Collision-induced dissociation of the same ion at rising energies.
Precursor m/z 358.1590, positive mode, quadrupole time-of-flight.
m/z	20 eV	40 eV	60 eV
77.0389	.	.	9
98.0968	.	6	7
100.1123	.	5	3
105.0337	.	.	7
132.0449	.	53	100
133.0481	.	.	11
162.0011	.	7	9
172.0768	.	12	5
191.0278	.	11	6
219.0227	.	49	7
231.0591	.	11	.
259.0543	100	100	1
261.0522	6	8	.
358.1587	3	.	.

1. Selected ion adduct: [M+H]+
2. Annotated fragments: 259.0543 C13H11N2O2S+, 231.0591 C12H11N2OS+, 191.0278 C9H7N2OS+
3. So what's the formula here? C19H23N3O2S
4. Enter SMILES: C=CCn1c(SCC(=O)N2CCCC(C)C2)nc2ccccc2c1=O
5. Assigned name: 2-{[2-(3-methylpiperidin-1-yl)-2-oxoethyl]sulfanyl}-3-(prop-2-en-1-yl)-3,4-dihydroquinazolin-4-one
